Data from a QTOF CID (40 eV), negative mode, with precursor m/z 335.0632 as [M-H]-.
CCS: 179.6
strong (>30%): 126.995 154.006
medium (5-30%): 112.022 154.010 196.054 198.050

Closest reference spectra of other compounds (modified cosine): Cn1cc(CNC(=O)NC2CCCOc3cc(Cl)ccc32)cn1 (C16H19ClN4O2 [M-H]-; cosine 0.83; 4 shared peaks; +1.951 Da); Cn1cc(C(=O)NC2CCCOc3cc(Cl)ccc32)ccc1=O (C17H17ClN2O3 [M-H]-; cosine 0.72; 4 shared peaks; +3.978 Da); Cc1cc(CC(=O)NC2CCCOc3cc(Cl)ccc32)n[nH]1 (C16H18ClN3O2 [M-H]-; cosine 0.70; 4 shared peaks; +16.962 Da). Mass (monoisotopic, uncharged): 336.0699. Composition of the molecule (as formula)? C16H17ClN2O2S. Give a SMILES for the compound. O=C(NCc1ccsc1)NC1CCCOc2cc(Cl)ccc21.
